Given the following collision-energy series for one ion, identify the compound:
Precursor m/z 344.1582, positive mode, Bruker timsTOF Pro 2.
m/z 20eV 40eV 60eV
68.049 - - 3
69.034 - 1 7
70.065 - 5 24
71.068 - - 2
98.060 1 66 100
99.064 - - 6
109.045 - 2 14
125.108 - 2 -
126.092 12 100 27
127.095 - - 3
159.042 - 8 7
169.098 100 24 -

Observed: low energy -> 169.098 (C8H13N2O2+) base peak; high energy -> 98.060 (C5H8NO+) base peak.
ADDUCT	[M+H]+
FRAGMENTS	169.098 C8H13N2O2+, 126.092 C7H12NO+, 98.060 C5H8NO+, 70.065 C4H8N+
FORMULA	C16H20F3N3O2
SMILES	O=C(NCCCN1CCCC1=O)NC(c1ccccc1)C(F)(F)F
